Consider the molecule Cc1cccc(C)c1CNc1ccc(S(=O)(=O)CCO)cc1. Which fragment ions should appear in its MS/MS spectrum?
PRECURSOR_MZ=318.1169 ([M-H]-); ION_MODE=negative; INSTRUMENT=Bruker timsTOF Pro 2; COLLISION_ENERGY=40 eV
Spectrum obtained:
mz = { 76.971,91.043,107.038,155.005,170.026,200.038 };
h = { 4,12,41,100,8,54 };
ann = ["CHO2S-","C6H5N-","","C6H5NO2S-","","C8H10NO3S-"]
CCS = 180.8
